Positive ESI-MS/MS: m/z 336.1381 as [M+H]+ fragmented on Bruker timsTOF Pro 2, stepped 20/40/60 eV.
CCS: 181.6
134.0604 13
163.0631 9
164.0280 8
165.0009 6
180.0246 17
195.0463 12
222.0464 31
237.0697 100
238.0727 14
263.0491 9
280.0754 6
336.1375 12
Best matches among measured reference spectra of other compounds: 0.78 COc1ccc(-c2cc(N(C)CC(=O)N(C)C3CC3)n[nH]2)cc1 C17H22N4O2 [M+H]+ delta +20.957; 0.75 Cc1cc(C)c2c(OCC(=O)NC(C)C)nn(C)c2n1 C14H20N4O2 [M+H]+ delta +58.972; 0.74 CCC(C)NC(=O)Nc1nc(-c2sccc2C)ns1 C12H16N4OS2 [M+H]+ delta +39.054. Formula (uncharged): C16H21N3O3S. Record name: 3-tert-butyl-1-[4-(2,4-dimethoxyphenyl)-1,3-thiazol-2-yl]urea. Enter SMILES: COc1ccc(-c2csc(NC(=O)NC(C)(C)C)n2)c(OC)c1.
